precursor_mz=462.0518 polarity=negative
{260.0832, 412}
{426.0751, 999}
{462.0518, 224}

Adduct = [M+Cl]-
Candidate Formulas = C21H18FN3O2S2 (-0.1 ppm), C13H28ClFNO5PS2 (+1.2 ppm), C16H21F3NO5PS (-1.4 ppm), C15H24Cl2FN5S2 (-2.4 ppm), C11H20Cl2N9O3P (+4.7 ppm); 128 CHNOPSFCl formulas within 5 ppm
Formula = C21H18FN3O2S2
Precursor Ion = C21H18ClFN3O2S2-
Fragments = 426.0751 C21H17FN3O2S2-
Smiles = Cn1nc(-c2ccc(F)cc2)cc1C(=O)NCC(O)c1ccc(-c2cccs2)s1
Instrument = Orbitrap ID-X
Collision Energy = NCE 15%
